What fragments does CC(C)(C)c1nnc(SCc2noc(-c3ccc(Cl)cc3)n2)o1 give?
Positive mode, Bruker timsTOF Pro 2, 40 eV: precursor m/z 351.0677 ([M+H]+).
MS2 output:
strong (>30%): 169.9834 138.9950 138.0110
medium (5-30%): 163.0184 137.0032 125.0715 111.0001
weak (<5%): 224.9885 194.0246 193.0174 159.0590 154.9718 127.0871
CCS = 184.5
